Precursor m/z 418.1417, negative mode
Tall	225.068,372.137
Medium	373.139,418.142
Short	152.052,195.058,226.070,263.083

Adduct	[M+HCOO]-
Formula	C19H20FN3O4
Fragments	372.137 C19H19FN3O4-, 225.068 C10H10FN2O3-, 195.058 C9H8FN2O2-
Smiles	O=C(NCc1cc(F)cc2c1OCOC2)NC1CCOC1c1ccncc1
Name	rac-1-[(6-fluoro-2,4-dihydro-1,3-benzodioxin-8-yl)methyl]-3-[(2R,3S)-2-(pyridin-4-yl)oxolan-3-yl]urea
Instrument	Bruker timsTOF Pro 2
Collision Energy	20 eV
Ccs	196.9
